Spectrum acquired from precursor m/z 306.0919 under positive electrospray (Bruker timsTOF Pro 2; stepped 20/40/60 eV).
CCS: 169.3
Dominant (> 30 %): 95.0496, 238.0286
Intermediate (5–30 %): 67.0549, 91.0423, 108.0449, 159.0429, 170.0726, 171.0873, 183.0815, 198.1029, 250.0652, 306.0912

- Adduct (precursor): [M+H-CH3OH]+
- Mass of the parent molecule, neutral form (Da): 337.1096
- Formula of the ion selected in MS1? C14H16N3O3S+
- Fragment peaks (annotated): 238.0286 C9H8N3O3S+, 198.1029 C12H12N3+, 170.0726 C10H8N3+, 91.0423 C6H5N+, 67.0549 C5H7+
- Annotate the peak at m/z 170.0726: C10H8N3+
- What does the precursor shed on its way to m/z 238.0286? C5H8
- Proposed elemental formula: C15H19N3O4S
- What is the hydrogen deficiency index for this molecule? 8
- Which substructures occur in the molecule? methoxy; aniline nitrogen; sulfonamide; benzene ring
- Please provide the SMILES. COC(C)(c1nc(-c2cccc(NS(C)(=O)=O)c2)no1)C1CC1
